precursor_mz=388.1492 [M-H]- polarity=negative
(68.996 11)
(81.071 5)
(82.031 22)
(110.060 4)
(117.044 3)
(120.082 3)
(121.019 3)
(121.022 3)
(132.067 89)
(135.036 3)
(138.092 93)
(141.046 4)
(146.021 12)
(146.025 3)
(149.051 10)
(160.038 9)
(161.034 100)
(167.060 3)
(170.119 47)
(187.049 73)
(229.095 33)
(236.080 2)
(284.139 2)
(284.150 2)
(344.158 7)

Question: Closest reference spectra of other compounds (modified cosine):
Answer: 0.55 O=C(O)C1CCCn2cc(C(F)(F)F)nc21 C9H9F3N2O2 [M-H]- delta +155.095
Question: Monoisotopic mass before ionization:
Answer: 389.1562
Question: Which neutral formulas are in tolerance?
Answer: C17H22F3N3O4 (+0.6 ppm), C11H26F2N7O2PS (-2.5 ppm), C24H24NO2P (+5.2 ppm), C14H22F2N7O2P (+6.2 ppm), C15H24FN5O4S (+8.2 ppm); 103 CHNOPSFCl formulas within 10 ppm
Question: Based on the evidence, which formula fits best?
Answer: C17H22F3N3O4
Question: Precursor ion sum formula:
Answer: C17H21F3N3O4-
Question: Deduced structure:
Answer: COCCN(CC(=O)O)C(=O)C1CCCN(c2ncccc2C(F)(F)F)C1
Question: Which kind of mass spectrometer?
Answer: Bruker timsTOF Pro 2
Question: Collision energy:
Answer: 40 eV
Question: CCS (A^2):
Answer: 188.1
